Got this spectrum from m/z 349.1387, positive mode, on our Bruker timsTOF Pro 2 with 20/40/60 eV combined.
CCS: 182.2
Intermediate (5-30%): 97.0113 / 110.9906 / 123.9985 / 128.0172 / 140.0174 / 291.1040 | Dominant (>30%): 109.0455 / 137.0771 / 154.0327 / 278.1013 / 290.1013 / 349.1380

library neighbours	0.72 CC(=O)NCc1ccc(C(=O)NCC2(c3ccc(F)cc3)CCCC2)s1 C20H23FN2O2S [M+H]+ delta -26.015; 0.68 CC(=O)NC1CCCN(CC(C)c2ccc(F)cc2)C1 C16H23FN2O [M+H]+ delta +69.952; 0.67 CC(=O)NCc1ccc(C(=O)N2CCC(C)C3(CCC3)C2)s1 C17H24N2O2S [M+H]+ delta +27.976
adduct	[M+H]+
candidate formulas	C18H21FN2O2S (+1.9 ppm), C13H16N8O4 (+5.7 ppm), C8H25ClN8OS2 (+9.5 ppm); 86 CHNOPSFCl formulas within 10 ppm
formula	C18H21FN2O2S
fragments	290.1013 C16H17FNOS+, 278.1013 C15H17FNOS+, 109.0455 C7H6F+
smiles	C(NC(=O)c1ccc(CNC(C)=O)s1)C(C)(C)c1ccc(F)cc1
